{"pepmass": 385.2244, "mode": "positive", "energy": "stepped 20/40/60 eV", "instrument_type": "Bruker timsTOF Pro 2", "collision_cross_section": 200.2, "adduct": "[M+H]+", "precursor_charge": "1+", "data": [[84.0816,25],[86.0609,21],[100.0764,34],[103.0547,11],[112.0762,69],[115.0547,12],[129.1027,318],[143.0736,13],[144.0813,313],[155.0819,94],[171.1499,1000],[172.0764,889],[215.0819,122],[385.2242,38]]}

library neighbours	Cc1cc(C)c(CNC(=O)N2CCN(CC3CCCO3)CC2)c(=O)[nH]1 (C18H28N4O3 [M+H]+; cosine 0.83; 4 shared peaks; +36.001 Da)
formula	C21H28N4O3
diagnostic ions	100.0764 = methylene-morpholinium
smiles	CC1CC(N2CCOCC2)CN1C(=O)NCc1cc2ccccc2n(C)c1=O
